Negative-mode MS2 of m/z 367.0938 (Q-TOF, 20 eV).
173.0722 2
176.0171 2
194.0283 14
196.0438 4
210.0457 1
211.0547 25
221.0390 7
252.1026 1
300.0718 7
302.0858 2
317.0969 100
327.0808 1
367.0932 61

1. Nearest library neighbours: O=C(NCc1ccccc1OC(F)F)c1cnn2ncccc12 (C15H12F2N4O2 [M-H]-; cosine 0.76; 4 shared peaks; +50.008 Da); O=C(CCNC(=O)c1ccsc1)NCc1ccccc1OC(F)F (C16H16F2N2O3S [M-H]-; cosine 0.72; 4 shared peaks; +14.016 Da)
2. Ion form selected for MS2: [M-H]-
3. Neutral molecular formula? C17H18F2N2O3S
4. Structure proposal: C1Cc2ccc(S(N)(=O)=O)cc2N(Cc2ccccc2OC(F)F)C1
